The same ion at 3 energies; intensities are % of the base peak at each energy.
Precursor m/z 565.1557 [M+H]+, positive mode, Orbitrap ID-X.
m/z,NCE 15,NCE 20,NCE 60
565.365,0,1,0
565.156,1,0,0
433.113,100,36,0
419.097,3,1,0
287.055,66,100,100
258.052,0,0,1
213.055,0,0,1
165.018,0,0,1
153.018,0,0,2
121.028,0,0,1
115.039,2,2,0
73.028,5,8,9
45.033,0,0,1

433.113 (C21H21O10+) is most intense at low collision energy but is overtaken by 287.055 (C15H11O6+) at high collision energy.
1. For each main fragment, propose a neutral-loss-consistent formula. 433.113 C21H21O10+; 287.055 C15H11O6+
2. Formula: C26H28O14
3. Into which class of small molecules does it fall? Flavonoid glycosides
4. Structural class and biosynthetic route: Shikimates and Phenylpropanoids > Flavonoids
5. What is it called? Kaenpferol 3-xyloside 7-rhamnoside
6. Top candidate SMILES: CC1OC(Oc2cc(O)c3c(=O)c(OC4OCC(O)C(O)C4O)c(-c4ccc(O)cc4)oc3c2)C(O)C(O)C1O
